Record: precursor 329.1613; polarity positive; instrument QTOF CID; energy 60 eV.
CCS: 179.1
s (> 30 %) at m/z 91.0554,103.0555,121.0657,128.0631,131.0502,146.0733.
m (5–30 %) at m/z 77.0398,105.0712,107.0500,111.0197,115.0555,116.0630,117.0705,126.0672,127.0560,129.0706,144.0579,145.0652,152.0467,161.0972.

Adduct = [M+H]+
Formula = C17H20N4O3
Fragments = 131.0502 C9H7O+; 129.0706 C10H9+; 128.0631 C10H8+; 127.0560 C10H7+; 126.0672 C5H8N3O+; 121.0657 C8H9O+; 103.0555 C8H7+; 91.0554 C7H7+
Diagnostic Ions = 91.0554 = benzyl/tropylium
Smiles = COc1ccc(C(NC(=O)Nc2cncnc2OC)C2CC2)cc1
